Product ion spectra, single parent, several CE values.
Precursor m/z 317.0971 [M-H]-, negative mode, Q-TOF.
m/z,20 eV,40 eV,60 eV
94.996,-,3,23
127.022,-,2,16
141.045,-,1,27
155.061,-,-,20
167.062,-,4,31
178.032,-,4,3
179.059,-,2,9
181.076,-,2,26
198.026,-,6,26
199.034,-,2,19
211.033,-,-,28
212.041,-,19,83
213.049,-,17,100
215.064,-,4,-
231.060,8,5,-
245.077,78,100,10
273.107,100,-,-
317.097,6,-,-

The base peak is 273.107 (C15H17N2OS-) when the collision energy is low and 213.049 (C12H9N2S-) when it is high.
FRAGMENTS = 273.107 C15H17N2OS-; 245.077 C13H13N2OS-; 213.049 C12H9N2S-; 212.041 C12H8N2S-; 211.033 C12H7N2S-; 199.034 C11H7N2S-; 198.026 C11H6N2S-; 155.061 C10H7N2-
FORMULA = C16H18N2O3S
SMILES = COCc1csc(C=Cc2ncc(C(=O)O)c(C(C)C)n2)c1
